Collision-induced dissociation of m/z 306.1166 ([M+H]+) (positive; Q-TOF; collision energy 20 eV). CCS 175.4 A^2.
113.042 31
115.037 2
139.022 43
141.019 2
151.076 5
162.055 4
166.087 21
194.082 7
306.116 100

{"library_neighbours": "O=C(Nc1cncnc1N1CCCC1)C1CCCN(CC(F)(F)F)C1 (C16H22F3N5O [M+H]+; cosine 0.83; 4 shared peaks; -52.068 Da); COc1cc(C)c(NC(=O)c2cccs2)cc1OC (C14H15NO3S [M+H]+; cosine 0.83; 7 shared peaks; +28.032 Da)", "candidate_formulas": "C16H19NO3S (+2.5 ppm), C15H22Cl2FN (-6.6 ppm), C11H17F2N5OS (-9.4 ppm); 38 CHNOPSFCl formulas within 10 ppm", "formula": "C16H19NO3S", "fragments": "194.082 C10H12NO3+; 166.087 C9H12NO2+; 162.055 C9H8NO2+; 151.076 C9H11O2+; 139.022 C7H7OS+; 113.042 C6H9S+", "groups": "amide; methoxy; benzene ring; thiophene", "smiles": "COc1cc(C)c(NC(=O)c2cc(C)c(C)s2)cc1OC"}
